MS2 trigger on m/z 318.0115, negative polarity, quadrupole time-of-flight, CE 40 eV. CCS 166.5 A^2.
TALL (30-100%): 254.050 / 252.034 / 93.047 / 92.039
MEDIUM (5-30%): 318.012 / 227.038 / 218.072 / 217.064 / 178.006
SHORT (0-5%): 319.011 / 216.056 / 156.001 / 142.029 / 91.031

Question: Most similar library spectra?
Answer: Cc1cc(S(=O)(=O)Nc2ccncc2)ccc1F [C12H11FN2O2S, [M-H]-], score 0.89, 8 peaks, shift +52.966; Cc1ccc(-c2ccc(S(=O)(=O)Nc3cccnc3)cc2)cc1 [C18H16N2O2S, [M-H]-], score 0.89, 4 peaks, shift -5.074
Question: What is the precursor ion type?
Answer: [M-H]-
Question: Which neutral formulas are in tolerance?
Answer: C9H13ClF2NO5P (-0.1 ppm), C12H4ClF2N7 (+0.9 ppm), C14H10ClN3O2S (+1.7 ppm), C9H4F3N5O5 (+7.3 ppm); 79 CHNOPSFCl formulas within 10 ppm
Question: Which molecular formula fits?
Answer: C14H10ClN3O2S
Question: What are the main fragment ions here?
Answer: 93.047 C5H5N2-, 92.039 C5H4N2-, 91.031 C5H3N2-
Question: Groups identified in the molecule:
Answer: sulfonamide, benzene ring, pyridine, aryl chloride
Question: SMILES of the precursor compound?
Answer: O=S(=O)(Nc1ccncc1)c1ccc(Cl)c2ncccc12
Question: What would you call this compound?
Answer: 8-chloro-N-(pyridin-4-yl)quinoline-5-sulfonamide
